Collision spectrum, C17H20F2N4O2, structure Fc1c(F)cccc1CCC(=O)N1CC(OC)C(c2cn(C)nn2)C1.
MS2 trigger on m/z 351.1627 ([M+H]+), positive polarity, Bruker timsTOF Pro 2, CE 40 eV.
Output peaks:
  82.0657|25 C5H8N+
  94.0657|37
  96.0812|14 C6H10N+
  107.0609|12 C6H7N2+
  108.0690|98
  111.0687|20
  123.0920|18
  124.0767|13
  126.0922|49 C7H12NO+
  141.0520|88 C8H7F2+
  151.0988|11
  183.1248|100
